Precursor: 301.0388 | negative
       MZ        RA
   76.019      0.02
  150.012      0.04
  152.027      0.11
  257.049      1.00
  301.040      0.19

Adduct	[M-H]-
Candidate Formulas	C15H11ClN2O3 (+0.8 ppm), C10H16F2O4S2 (+0.9 ppm), C9H11F4N2O3P (+5.7 ppm), C9H13ClF2N2O5 (-6.7 ppm), C12H10F3N2O2P (+9.5 ppm); 65 CHNOPSFCl formulas within 10 ppm
Formula	C15H11ClN2O3
Smiles	O=C(O)c1ccc(C(=O)N2CCc3ccc(Cl)cc32)cn1
Instrument	Bruker timsTOF Pro 2
Collision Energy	stepped 20/40/60 eV
Ccs	180.2
